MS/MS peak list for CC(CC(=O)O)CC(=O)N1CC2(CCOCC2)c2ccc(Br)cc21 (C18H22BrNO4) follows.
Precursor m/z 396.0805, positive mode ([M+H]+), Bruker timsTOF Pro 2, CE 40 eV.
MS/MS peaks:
Large, 30-100% | 350.0755 [C17H21BrNO2+]
Medium, 5-30% | 185.0843 [C12H11NO+], 209.9553 [C8H5BrNO+], 268.0340 [C12H15BrNO+], 378.0717 [C18H21BrNO3+]
Small, 0-5% | 187.0635 [C11H9NO2+], 189.1161 [C12H15NO+], 197.0840 [C13H11NO+], 221.9921 [C10H9BrN+], 237.9868 [C10H9BrNO+], 249.9872 [C11H9BrNO+], 264.0029 [C12H11BrNO+], 265.9816 [C11H9BrNO2+], 276.0022 [C13H11BrNO+], 294.0128 [C13H13BrNO2+]
